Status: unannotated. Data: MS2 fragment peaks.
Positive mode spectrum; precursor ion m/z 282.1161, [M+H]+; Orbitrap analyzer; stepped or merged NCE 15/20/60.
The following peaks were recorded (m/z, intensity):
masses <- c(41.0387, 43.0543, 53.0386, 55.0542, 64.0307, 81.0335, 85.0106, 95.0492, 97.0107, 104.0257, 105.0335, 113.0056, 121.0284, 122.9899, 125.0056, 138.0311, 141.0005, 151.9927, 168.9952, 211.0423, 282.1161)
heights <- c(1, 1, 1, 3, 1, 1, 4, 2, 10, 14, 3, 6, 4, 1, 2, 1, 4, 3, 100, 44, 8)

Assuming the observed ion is [M+H]+, M is 282.1161 - 1.0073 = 281.1088 Da.
Entry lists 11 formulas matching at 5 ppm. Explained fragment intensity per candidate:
C12H13F2N5O 0.0 ppm, 35%
C14H19NO3S +0.9 ppm, 100%
C12H21F2NS2 +1.7 ppm, 81%
C8H20N5O2PS +4.6 ppm, 18%
A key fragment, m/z 104.0257, matches C7H4O+ derived from C14H19NO3S and has no counterpart in C12H21F2NS2.
The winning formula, C14H19NO3S, shows a +0.9 ppm deviation and RDBE 6.
Assign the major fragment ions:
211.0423 C10H11O3S+, loss of C4H9N
168.9952 C7H5O3S+, loss of C7H15N
141.0005 C6H5O2S+, loss of C8H15NO
113.0056 C5H5OS+, loss of C9H15NO2
105.0335 C7H5O+, loss of C7H15NO2S; benzoyl
104.0257 C7H4O+, loss of C7H16NO2S
97.0107 C5H5S+, loss of C9H15NO3
55.0542 C4H7+, loss of C10H13NO3S
It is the C14H19NO3S compound drawn as C1CCC1NC(=O)c1ccccc1S(=O)(=O)C(C)C.
